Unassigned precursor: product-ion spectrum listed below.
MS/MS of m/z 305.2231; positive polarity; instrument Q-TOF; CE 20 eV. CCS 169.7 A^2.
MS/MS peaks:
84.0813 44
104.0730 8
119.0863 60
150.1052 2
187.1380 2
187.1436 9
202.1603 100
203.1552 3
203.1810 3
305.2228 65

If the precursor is [M+H]+, then M = 305.2231 - 1.0073 = 304.2158 Da.
Against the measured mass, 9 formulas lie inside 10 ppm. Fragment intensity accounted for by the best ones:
C11H28N8S +0.2 ppm, 23%
C15H29FN2O3 -1.3 ppm, 24%
C18H28N2O2 +2.5 ppm, 97%
C11H25FN8O +7.5 ppm, 71%
C13H26F2N6 -9.5 ppm, 65%
Chosen: C18H28N2O2. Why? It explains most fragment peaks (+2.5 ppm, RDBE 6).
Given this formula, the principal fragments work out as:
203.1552 C13H19N2+, loss of C5H10O2
202.1603 C14H20N+, loss of C4H9NO2
187.1436 C9H19N2O2+, loss of C9H10
119.0863 C9H11+, loss of C9H18N2O2
104.0730 C4H10NO2+, loss of C14H19N
84.0813 C5H10N+, loss of C13H19NO2; tetrahydropyridinium (piperidine type)
Here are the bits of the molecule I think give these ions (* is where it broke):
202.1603 *C1CCN(C(C)c2cccc(C)c2)CC1
187.1436 *N1CCC(N(CC)CC(=O)O)CC1
119.0863 *C(C)c1cccc(C)c1
104.0730 *N(CC)CC(=O)O
Conclusion: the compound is CCN(CC(=O)O)C1CCN(C(C)c2cccc(C)c2)CC1, formula C18H28N2O2.
